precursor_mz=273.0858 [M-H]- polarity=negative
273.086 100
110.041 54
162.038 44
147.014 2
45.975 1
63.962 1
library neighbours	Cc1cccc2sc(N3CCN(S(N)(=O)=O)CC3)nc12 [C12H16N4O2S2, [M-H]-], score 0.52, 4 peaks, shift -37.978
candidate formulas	C7H19FN4O2S2 (-1.0 ppm), C10H18N4OS2 (+3.2 ppm), C15H15FN2S (-3.4 ppm), C9H20ClFN2O2S (+4.6 ppm); 15 CHNOPSFCl formulas within 5 ppm
formula	C15H15FN2S
fragments	162.038 C9H8NS-; 110.041 C6H5FN-
name	N-(4-fluorophenyl)-N'-(1-phenylethyl)thiourea
smiles	CC(NC(=S)Nc1ccc(F)cc1)c1ccccc1
instrument	Orbitrap ID-X
collision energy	NCE 15%
